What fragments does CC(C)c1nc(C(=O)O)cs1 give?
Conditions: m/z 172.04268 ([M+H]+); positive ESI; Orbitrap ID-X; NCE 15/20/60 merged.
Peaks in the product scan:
over 30% | 172.04266 [C7H10NO2S+]
5 to 30% | 56.97906, 83.98989 [C3H2NS+]
up to 5% | 84.97390
